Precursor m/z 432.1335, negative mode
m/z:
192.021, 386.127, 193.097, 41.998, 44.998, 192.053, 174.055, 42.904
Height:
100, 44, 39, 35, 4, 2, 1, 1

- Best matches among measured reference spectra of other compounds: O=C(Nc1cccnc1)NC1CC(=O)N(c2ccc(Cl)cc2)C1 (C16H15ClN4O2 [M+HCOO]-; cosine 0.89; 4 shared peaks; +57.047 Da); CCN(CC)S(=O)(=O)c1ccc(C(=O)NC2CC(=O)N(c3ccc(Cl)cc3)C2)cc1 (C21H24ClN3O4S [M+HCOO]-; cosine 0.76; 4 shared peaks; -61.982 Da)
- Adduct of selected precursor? [M+HCOO]-
- Exact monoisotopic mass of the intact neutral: 387.1350
- Which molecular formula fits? C20H22ClN3O3
- Annotate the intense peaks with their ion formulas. 386.127 C20H21ClN3O3-, 41.998 CNO-
- What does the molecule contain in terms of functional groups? lactam; alcohol; urea; benzene ring; aryl chloride
- SMILES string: O=C(NC1CC(=O)N(c2ccc(Cl)cc2)C1)N(CCO)Cc1ccccc1
- Instrument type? Orbitrap ID-X
- Which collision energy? merged NCE 15/20/60
